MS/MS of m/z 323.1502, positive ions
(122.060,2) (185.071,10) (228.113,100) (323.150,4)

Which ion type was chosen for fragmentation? [M+H]+. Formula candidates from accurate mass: C18H18N4O2 (-0.2 ppm), C9H20FN8O2P (-0.5 ppm), C13H19ClN8 (+2.5 ppm), C15H19FN4O3 (-3.7 ppm); 21 CHNOPSFCl formulas within 5 ppm. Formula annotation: C18H18N4O2. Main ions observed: 228.113 C13H14N3O+, 185.071 C11H9N2O+. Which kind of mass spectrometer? Orbitrap ID-X. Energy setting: NCE 15%.
